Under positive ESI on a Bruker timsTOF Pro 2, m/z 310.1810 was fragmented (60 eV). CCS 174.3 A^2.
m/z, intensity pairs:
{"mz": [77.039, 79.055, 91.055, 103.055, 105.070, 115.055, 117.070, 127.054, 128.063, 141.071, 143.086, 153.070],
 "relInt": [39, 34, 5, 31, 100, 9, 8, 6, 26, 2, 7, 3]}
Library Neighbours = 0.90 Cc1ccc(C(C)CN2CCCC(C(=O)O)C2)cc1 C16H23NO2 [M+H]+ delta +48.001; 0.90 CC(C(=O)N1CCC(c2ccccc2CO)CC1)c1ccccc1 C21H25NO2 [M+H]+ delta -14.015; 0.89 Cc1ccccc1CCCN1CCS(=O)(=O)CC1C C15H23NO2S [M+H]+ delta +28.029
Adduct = [M+H]+
Formula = C20H23NO2
Fragments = 143.086 C11H11+; 128.063 C10H8+; 117.070 C9H9+; 115.055 C9H7+; 105.070 C8H9+; 103.055 C8H7+; 79.055 C6H7+; 77.039 C6H5+
Smiles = CC(c1ccccc1)N1CCC(c2ccccc2C(=O)O)CC1
Name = 2-[1-(1-phenylethyl)piperidin-4-yl]benzoic acid
